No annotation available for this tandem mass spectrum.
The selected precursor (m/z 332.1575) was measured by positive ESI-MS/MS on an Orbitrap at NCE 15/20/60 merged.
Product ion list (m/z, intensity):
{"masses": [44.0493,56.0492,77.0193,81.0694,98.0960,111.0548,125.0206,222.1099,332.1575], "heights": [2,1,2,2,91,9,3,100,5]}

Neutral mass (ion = [M+H]+): 332.1575 - 1.0073 = 331.1502 Da.
Considering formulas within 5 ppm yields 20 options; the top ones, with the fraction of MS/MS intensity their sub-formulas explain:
C13H25N5OS2 +0.5 ppm, 99%
C13H17N9O2 -0.9 ppm, 99%
C15H20F3N3O2 -1.6 ppm, 100%
C18H19F2N3O +1.8 ppm, 99%
C10H18FN9O3 -4.3 ppm, 99%
The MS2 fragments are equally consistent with C15H20F3N3O2 and with C13H17N9O2; C15H20F3N3O2 is the formula (-1.6 ppm, RDBE 6).
Explaining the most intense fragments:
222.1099 C10H15F3NO+, loss of C5H6N2O
125.0206 C4H4F3O+, loss of C11H17N3O
111.0548 C5H7N2O+, loss of C10H14F3NO
98.0960 C6H12N+, loss of C9H9F3N2O2
Portions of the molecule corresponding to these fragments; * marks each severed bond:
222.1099 *CC1CCN(C(=O)CCC(F)(F)F)CC1
125.0206 *C(=O)CCC(F)(F)F
111.0548 *Oc1ccc(C)nn1
98.0960 *CC1CCN(*)CC1
The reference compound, Cc1ccc(OCC2CCN(C(=O)CCC(F)(F)F)CC2)nn1, has the formula C15H20F3N3O2.
